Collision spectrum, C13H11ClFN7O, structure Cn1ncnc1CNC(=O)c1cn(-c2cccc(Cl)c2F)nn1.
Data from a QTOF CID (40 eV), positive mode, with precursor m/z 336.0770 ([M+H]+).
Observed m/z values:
	96.0558: 100 C4H6N3+
	97.0631: 21
	195.9969: 6
	168.0019: 6
	135.0671: 4
	84.0553: 3 C3H6N3+
	124.0503: 3 C5H6N3O+
	253.0655: 3
	69.0450: 2
CCS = 179.3
